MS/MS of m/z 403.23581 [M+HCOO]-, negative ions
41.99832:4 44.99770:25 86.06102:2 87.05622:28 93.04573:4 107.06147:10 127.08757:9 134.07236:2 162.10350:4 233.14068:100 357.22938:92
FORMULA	C20H30N4O2
GROUPS	amide, pyridine, pyrrolidine
SMILES	CC(NC(=O)CC1CCCCC1)C(=O)NC1CCN(c2ccccn2)C1
INSTRUMENT	Orbitrap ID-X, MSn scans merged into one pseudo-MS2
COLLISION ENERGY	NCE 15/20/40/60 merged
